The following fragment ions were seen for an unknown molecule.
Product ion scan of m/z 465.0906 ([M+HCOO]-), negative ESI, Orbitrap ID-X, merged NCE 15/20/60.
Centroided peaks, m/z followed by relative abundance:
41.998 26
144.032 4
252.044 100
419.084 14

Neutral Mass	420.0926
Precursor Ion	C19H21N4O6S2-
Diagnostic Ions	41.998 = cyanate
Formula	C18H20N4O4S2
Groups	amide; sulfonamide; benzene ring; thiophene
Smiles	CCC(NC(=O)c1nnc(-c2ccc(S(=O)(=O)N(C)C)cc2)o1)c1cccs1
Name	5-[4-(DIMETHYLSULFAMOYL)PHENYL]-N-[1-(THIOPHEN-2-YL)PROPYL]-1,3,4-OXADIAZOLE-2-CARBOXAMIDE
